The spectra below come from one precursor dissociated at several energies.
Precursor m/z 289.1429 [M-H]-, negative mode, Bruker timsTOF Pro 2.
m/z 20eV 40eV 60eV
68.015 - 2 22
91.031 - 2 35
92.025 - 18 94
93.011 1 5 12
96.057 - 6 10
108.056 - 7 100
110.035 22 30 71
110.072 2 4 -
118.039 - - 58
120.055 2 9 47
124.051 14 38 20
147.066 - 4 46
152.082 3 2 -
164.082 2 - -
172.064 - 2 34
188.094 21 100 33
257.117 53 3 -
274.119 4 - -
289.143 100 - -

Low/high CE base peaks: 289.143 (C13H17N6O2-) / 108.056 (C5H6N3-).
Q: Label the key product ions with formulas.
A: 257.117 C12H13N6O-, 172.064 C8H6N5-, 147.066 C7H7N4-, 124.051 C5H6N3O-, 120.055 C6H6N3-, 118.039 C6H4N3-, 110.035 C4H4N3O-, 108.056 C5H6N3-
Q: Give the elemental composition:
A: C13H18N6O2
Q: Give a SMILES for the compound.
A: Cc1n[nH]c(C2CC(OC)CN2c2nccc(OC)n2)n1
